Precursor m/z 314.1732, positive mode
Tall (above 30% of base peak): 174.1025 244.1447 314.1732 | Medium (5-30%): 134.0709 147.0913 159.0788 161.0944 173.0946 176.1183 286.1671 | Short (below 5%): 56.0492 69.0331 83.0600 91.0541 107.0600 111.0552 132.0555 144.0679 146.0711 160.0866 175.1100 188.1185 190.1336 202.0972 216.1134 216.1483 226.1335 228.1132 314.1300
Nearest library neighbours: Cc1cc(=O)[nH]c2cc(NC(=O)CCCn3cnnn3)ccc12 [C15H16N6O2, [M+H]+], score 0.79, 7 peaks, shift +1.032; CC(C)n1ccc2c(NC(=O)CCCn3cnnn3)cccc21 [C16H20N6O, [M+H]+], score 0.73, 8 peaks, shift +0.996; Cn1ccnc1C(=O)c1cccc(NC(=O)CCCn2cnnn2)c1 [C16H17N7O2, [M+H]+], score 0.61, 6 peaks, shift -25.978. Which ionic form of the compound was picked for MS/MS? [M+H]+. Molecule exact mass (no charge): 313.1651. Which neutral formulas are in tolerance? C15H19N7O (+2.6 ppm), C13H24N5O2P (-2.7 ppm), C14H24ClN5O (-3.2 ppm), C15H27N3S2 (+4.1 ppm); 13 CHNOPSFCl formulas within 5 ppm. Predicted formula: C15H19N7O. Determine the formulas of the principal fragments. 244.1447 C14H18N3O+; 176.1183 C10H14N3+; 174.1025 C10H12N3+. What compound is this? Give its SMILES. CC(C)c1nc2ccc(NC(=O)CCCn3cnnn3)cc2[nH]1. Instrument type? Orbitrap ID-X. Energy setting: merged NCE 20/30/60.
